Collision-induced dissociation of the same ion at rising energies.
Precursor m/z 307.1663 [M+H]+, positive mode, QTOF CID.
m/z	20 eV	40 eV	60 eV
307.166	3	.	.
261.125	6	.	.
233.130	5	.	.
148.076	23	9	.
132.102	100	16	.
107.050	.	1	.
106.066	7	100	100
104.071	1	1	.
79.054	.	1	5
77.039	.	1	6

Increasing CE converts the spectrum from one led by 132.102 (C6H14NO2+) to one led by 106.066 (C7H8N+).
1. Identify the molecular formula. C16H22N2O4
2. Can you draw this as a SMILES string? CCOC(=O)CN(CC)C(=O)Cc1ccc(NC(C)=O)cc1
